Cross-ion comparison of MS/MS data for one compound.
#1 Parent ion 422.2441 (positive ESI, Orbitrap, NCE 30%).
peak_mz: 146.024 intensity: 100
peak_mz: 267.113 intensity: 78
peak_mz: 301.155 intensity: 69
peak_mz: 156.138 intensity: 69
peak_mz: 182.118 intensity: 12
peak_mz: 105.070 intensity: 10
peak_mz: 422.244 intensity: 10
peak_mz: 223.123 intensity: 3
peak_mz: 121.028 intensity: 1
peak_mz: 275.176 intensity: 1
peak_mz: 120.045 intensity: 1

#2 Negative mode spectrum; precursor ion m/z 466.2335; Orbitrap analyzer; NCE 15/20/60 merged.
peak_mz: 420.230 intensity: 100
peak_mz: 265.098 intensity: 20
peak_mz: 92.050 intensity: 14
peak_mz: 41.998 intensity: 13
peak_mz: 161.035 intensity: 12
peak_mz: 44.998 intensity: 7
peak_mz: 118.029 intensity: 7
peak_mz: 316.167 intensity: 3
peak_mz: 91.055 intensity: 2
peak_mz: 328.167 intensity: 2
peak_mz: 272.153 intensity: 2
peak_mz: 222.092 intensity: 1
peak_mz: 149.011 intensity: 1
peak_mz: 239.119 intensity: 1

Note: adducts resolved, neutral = 421.2368 from 422.2441 as [M+H]+, 421.2353 from 466.2335 as [M+HCOO]-.
{"formula": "C25H31N3O3", "fragments": "from the [M+HCOO]- precursor, 420.230 C25H30N3O3-; 265.098 C16H13N2O2-; 161.035 C8H5N2O2-; 92.050 C6H6N-; 41.998 CNO-", "smiles": "c1cccc(CCNC(=O)c2ccc(NC(=O)N3CCC(C4CCOCC4)C3)cc2)c1"}
